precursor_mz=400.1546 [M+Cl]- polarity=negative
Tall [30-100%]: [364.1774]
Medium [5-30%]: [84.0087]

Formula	C20H23N5O2
Smiles	C(C(=O)N1CCCC(c2cc(C)[nH]n2)C1)n1cc(C(N)=O)c2ccccc21
Instrument	Orbitrap ID-X
Collision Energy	NCE 20
